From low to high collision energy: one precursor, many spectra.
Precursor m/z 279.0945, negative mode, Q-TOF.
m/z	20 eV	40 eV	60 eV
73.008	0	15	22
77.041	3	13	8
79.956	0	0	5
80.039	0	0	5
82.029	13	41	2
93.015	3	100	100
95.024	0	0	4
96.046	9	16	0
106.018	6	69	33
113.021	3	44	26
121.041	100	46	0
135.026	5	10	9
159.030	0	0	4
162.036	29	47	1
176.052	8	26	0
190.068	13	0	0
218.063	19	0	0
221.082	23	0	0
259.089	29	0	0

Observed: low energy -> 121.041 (C6H5N2O-) base peak; high energy -> 93.015 (C6H2F-) base peak.
{"adduct": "[M-H]-", "formula": "C14H14F2N2O2", "smiles": "Cc1noc(C)c1C(=O)NC(C)c1ccc(F)cc1F"}
